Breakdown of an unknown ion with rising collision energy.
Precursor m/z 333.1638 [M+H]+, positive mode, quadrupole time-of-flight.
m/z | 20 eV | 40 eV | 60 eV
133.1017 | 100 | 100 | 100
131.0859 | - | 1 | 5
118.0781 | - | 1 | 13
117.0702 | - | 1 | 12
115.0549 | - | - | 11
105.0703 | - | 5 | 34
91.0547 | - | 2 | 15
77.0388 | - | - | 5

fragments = 133.1017 C10H13+; 118.0781 C9H10+; 117.0702 C9H9+; 115.0549 C9H7+; 105.0703 C8H9+; 91.0547 C7H7+
formula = C18H24N2O2S
smiles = Cc1cc(C)c(CNCCc2ccc(S(N)(=O)=O)cc2)c(C)c1
